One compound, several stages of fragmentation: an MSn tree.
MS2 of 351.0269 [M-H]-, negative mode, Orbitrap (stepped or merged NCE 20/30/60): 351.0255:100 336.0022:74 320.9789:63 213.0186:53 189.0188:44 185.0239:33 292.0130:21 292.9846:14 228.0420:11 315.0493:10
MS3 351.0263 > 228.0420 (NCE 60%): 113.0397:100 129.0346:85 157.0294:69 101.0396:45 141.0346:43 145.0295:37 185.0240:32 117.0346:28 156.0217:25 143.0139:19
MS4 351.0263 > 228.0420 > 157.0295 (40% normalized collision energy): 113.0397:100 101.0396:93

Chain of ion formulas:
C16H12ClO7- -(C3H4ClO3)-> C13H8O4- -(C3H3O2)-> C10H5O2-
- what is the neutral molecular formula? C16H13ClO7
- Suggested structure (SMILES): COC1=C(Cl)C(C)(O)c2c(oc(=O)c3c(O)cc(OC)cc23)C1=O
- So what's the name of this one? (1R)-2-chloro-1,7-dihydroxy-3,9-dimethoxy-1-methylbenzo[c]chromene-4,6-dione
